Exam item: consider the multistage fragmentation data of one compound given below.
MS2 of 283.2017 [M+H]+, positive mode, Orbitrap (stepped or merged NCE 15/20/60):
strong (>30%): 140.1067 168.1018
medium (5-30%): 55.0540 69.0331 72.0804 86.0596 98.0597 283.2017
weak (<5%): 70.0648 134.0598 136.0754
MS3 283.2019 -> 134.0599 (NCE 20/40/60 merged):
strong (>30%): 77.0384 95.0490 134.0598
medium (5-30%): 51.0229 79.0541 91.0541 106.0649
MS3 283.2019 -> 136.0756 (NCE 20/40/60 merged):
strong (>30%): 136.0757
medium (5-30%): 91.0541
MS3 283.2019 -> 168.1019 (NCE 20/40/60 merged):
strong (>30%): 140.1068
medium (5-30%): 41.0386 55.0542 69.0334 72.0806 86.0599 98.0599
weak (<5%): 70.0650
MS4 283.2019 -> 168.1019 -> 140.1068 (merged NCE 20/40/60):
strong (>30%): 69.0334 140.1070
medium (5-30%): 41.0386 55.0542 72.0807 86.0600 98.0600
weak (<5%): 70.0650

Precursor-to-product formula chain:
C15H27N2O3+ -(C7H19NO2)-> C8H8NO+
C15H27N2O3+ -(C7H17NO2)-> C8H10NO+
C15H27N2O3+ -(C6H13NO)-> C9H14NO2+ -(CO)-> C8H14NO+
Question: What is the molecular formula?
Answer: C15H26N2O3
Question: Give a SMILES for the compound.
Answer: CC(C)C(C(=O)NC1CCC(O)CC1)N1CCCC1=O
